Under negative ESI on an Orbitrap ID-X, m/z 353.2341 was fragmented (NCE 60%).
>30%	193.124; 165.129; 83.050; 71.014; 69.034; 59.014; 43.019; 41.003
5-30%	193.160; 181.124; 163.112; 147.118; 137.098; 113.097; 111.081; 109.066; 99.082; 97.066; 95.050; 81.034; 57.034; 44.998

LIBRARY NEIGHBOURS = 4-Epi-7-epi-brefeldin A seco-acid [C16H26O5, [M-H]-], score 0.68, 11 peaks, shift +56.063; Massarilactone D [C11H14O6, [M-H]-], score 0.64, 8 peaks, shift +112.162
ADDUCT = [M-H]-
FORMULA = C20H34O5
FRAGMENTS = 165.129 C11H17O-; 83.050 C5H7O-; 59.014 C2H3O2-; 43.019 C2H3O-; 41.003 C2HO-
DIAGNOSTIC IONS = 59.014 = acetate or sugar cross-ring ion
CLASS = Fatty Acyls / Eicosanoids
GROUPS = carboxylic acid; alcohol
SMILES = C(=CCC1C(O)CC(O)C1C=CC(O)CCCCC)CCCC(=O)O
NAME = (Z)-7-[(1R,3R,5S)-3,5-dihydroxy-2-[(E,3S)-3-hydroxyoct-1-enyl]cyclopentyl]hept-5-enoic acid
REPORTED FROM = Larix sibirica, Homo sapiens, Allium sativum, Allium cepa, among others
